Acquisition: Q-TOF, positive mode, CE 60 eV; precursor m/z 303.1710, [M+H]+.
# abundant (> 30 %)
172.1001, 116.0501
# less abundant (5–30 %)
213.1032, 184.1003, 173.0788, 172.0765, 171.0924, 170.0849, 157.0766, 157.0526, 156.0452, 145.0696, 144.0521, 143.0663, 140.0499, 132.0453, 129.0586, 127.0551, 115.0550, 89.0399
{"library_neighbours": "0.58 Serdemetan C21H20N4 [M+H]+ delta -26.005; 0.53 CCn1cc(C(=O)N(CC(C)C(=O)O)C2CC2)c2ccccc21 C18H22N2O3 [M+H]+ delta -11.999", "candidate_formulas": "C10H22N8OS (0.0 ppm), C12H25F3N2OS (-0.8 ppm), C17H22N2O3 (+2.3 ppm), C13H26F3O2P (+4.9 ppm), C14H26N2O3S (-8.9 ppm); 21 CHNOPSFCl formulas within 10 ppm", "formula": "C17H22N2O3", "precursor_ion": "C17H23N2O3+", "smiles": "COCC1CN(c2nc3ccc(OC)cc3cc2C)CCO1", "name": "6-methoxy-2-[2-(methoxymethyl)morpholin-4-yl]-3-methylquinoline"}
